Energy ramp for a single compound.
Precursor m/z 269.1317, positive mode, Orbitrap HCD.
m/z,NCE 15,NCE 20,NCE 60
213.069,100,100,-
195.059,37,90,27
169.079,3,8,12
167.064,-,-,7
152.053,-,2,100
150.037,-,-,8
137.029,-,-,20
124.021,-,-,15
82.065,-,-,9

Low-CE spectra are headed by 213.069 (C9H13N2O2S+); high-CE spectra are headed by 152.053 (C8H10NS+).
{"adduct": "[M+H]+", "fragments": "213.069 C9H13N2O2S+, 195.059 C9H11N2OS+, 169.079 C8H13N2S+, 152.053 C8H10NS+, 137.029 C7H7NS+, 124.021 C6H6NS+", "formula": "C13H20N2O2S", "smiles": "CC(C)(C)OC(=O)N1CCC(c2nccs2)CC1"}
